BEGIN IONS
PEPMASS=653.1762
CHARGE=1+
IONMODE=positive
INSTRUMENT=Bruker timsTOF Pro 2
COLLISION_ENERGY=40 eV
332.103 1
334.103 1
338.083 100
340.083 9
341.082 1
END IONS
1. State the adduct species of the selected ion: [2M+Na]+
2. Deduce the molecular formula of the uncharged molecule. C17H17NO3S
